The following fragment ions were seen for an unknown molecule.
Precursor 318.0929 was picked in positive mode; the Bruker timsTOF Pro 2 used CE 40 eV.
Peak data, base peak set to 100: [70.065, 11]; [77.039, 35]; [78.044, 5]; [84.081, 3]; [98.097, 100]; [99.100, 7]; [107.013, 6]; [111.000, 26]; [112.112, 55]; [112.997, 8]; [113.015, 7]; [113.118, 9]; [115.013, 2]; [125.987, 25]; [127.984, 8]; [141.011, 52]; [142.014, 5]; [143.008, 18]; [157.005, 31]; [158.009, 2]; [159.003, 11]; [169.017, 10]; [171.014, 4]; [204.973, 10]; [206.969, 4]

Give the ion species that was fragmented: [M+H]+
Enter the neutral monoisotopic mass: 317.0852
Can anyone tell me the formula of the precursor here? C14H21ClNO3S+
Propose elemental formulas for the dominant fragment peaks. 141.011 C7H6ClO+, 112.112 C7H14N+, 111.000 C6H4Cl+, 98.097 C6H12N+, 77.039 C6H5+
Fragment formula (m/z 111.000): C6H4Cl+
Which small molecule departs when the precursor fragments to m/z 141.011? C7H15NO2S
Peaks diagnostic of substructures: 84.081 = tetrahydropyridinium (piperidine type), 77.039 = phenyl
Composition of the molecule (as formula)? C14H20ClNO3S
Q: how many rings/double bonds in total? 5
Annotated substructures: methoxy, sulfonamide, benzene ring, piperidine, aryl chloride
Name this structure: 1-(4-chloro-3-methoxybenzenesulfonyl)-3,5-dimethylpiperidine
Give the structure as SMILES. COc1cc(S(=O)(=O)N2CC(C)CC(C)C2)ccc1Cl
